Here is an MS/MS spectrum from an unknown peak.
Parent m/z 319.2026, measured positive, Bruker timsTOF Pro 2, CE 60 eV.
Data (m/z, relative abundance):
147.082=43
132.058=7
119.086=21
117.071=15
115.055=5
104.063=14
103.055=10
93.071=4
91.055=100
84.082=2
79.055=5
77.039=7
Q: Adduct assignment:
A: [M+H]+
Q: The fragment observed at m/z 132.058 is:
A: C9H8O+
Q: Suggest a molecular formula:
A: C18H26N2O3
Q: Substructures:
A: amide; carbamate; benzene ring; piperidine
Q: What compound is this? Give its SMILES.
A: c1cc(C(=O)NC2CCN(C(=O)OCC)CC2)ccc1C(C)C
Q: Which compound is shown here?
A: ethyl 4-[4-(propan-2-yl)benzamido]piperidine-1-carboxylate
